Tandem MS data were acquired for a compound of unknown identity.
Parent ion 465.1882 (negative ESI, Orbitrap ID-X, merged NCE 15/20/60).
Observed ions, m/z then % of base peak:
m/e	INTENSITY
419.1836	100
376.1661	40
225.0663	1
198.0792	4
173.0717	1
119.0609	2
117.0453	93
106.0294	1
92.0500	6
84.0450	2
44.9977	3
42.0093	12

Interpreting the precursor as [M+HCOO]- gives M = 465.1882 - 44.9982, i.e. 420.1900 Da.
Against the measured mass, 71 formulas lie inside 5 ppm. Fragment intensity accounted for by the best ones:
C20H26F2N6S -1.8 ppm, 100%
C22H24N6O3 -2.4 ppm, 100%
C21H32Cl2F2N2 -2.5 ppm, 93%
C13H26FN10O3P -2.6 ppm, 100%
Parsimony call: C22H24N6O3 (-2.4 ppm, RDBE 14) beats C20H26F2N6S, which covers the fragments equally but needs more heteroatom kinds.
How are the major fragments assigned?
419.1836 C22H23N6O3-, loss of formic acid from the adduct (CH2O2)
117.0453 C7H5N2-, loss of C16H20N4O5
92.0500 C6H6N-, loss of C17H19N5O5
Verdict: c1cccc(-n2nnnc2CNC(=O)C2CCC(=O)N(C)C2c2ccc(OC)cc2)c1 (formula C22H24N6O3).
